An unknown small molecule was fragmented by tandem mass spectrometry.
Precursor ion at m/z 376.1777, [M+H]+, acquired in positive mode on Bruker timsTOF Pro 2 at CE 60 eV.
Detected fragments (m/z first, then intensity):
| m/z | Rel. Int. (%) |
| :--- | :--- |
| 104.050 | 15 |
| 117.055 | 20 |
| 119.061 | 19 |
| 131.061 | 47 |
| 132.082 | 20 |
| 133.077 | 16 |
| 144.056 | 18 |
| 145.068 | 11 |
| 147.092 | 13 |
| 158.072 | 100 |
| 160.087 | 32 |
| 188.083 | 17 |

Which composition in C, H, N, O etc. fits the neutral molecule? C21H21N5O2. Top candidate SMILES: CC(=O)Nc1cccc2c1CCN(C(=O)c1cncc(-c3cnn(C)c3)c1)C2. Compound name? N-{2-[5-(1-methyl-1H-pyrazol-4-yl)pyridine-3-carbonyl]-1,2,3,4-tetrahydroisoquinolin-5-yl}acetamide.
